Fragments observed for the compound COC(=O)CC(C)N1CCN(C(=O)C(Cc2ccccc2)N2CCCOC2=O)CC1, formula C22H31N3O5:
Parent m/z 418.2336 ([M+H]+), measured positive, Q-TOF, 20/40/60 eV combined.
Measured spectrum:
79.055 2 C6H7+
91.054 8 C7H7+
103.054 3 C8H7+
105.070 26 C8H9+
118.065 12 C8H8N+
128.062 5 C10H8+
130.065 6 C9H8N+
131.073 4 C9H9N+
132.081 7 C9H10N+
160.113 58 C11H14N+
204.103 100 C12H14NO2+
232.098 41 C13H14NO3+
344.198 9 C19H26N3O3+
418.235 39 C22H32N3O5+
